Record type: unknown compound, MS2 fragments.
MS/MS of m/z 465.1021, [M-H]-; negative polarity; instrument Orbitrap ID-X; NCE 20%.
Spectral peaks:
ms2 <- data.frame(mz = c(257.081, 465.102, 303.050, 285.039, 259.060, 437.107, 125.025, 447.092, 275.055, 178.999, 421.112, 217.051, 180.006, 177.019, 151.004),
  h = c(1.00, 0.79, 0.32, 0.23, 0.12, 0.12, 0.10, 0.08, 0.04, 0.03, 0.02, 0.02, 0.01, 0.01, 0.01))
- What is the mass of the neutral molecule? 466.1111
- What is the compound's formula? C21H22O12
- Annotated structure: O=C1c2c(O)cc(O)cc2OC(c2ccc(O)c(OC3OC(CO)C(O)C(O)C3O)c2)C1O
